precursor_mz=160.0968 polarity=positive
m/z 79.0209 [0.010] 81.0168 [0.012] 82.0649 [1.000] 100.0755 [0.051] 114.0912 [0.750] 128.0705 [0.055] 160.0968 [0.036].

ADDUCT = [M+H]+
FORMULA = C7H13NO3
FRAGMENTS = 128.0705 C6H10NO2+, 114.0912 C6H12NO+, 100.0755 C5H10NO+, 82.0649 C5H8N+
NEUTRAL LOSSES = CH4O (methanol) to 128.0705; CH2O2 (formic acid (or H2O + CO)) to 114.0912
CLASS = Organic acids and derivatives / Carboxylic acids and derivatives
SMILES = COC1CC(C(=O)O)N(C)C1
NAME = (2S,4S)-4-Methoxy-1-methylpyrrolidine-2-carboxylic acid
REPORTED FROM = Petiveria alliacea
INSTRUMENT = Orbitrap ID-X
COLLISION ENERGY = NCE 30%
